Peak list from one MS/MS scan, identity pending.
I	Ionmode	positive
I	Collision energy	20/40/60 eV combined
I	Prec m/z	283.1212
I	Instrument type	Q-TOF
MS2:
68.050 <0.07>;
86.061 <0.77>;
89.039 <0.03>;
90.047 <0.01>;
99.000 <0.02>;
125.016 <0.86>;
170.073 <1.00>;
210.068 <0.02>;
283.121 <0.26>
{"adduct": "[M+H]+", "formula": "C14H19ClN2O2", "smiles": "CCN(Cc1ccccc1Cl)C(=O)C1CC(O)CN1", "name": "N-[(2-chlorophenyl)methyl]-N-ethyl-4-hydroxypyrrolidine-2-carboxamide"}
